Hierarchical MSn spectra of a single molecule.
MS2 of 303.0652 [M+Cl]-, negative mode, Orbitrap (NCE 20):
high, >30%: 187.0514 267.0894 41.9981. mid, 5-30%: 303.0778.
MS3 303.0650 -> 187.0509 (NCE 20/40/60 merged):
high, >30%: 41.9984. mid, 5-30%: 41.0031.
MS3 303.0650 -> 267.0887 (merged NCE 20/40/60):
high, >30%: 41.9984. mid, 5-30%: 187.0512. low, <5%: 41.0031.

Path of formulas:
C14H12ClN4O2- -(C4H5ClN2)-> C10H7N2O2-
C14H12ClN4O2- -(ClH)-> C14H11N4O2-
1. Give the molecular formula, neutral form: C14H12N4O2
2. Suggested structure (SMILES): O=C(NCc1cnc[nH]1)c1cc(-c2ccccc2)no1
